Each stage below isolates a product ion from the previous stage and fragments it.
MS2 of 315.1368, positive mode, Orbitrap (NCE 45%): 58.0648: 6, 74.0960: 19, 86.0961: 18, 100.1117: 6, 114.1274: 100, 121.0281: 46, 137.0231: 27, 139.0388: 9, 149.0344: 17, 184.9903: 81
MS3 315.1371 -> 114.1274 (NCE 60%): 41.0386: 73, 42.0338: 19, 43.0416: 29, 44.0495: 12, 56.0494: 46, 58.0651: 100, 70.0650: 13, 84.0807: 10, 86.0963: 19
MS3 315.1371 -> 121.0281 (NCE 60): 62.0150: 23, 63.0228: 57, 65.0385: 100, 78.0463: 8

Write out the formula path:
C14H23N2O4S+ -(C7H7NO4S)-> C7H16N+
C14H23N2O4S+ -(C7H18N2O2S)-> C7H5O2+
ADDUCT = [M+H]+
FORMULA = C14H22N2O4S
SMILES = C(NS(=O)(=O)c1ccc2c(c1)OCO2)C(C)N(CC)CC
